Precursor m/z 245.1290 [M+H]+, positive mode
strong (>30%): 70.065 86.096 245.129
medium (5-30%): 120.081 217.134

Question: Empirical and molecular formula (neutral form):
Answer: C14H16N2O2
Question: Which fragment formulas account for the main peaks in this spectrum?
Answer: 217.134 C13H17N2O+, 120.081 C8H10N+, 70.065 C4H8N+
Question: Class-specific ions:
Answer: 120.081 = phenylalanine immonium; 70.065 = pyrrolinium (proline/pyrrolidine immonium)
Question: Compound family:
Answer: Amino acids, peptides, and analogues
Question: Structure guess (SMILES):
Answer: O=C1NC(Cc2ccccc2)C(=O)N2CCCC12
Question: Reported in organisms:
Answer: Streptomyces xiamenensis, Vibrio anguillarum and 13 more
Question: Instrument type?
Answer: Orbitrap ID-X
Question: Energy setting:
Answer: NCE 20
